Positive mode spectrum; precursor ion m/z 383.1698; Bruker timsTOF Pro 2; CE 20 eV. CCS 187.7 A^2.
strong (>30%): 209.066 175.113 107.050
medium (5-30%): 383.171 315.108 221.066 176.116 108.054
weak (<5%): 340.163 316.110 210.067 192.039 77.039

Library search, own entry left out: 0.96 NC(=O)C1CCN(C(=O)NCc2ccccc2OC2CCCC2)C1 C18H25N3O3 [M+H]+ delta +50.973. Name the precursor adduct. [M+H]+. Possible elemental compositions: C18H21F3N4O2 (+2.3 ppm), C14H26F4O7 (+2.8 ppm), C16H18N10O2 (+2.9 ppm), C13H27F4N2O4P (-5.1 ppm), C14H17F3N10 (+9.3 ppm); 96 CHNOPSFCl formulas within 10 ppm. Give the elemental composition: C18H21F3N4O2. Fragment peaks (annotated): 315.108 C13H14F3N4O2+, 221.066 C7H8F3N4O+, 209.066 C6H8F3N4O+, 192.039 C6H5F3N3O+. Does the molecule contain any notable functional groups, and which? urea; benzene ring; pyrazole; trifluoromethyl. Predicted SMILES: O=C(NCc1ccccc1OC1CCCC1)Nc1ccn(CC(F)(F)F)n1.
